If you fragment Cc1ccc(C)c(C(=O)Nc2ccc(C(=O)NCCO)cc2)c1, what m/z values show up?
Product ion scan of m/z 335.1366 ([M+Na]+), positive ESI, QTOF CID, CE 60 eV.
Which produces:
+, <5% at m/z 65.0388.
++, 5-30% at m/z 92.0493, 163.0873.
+++, >30% at m/z 120.0449.
Ion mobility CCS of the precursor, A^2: 190.5
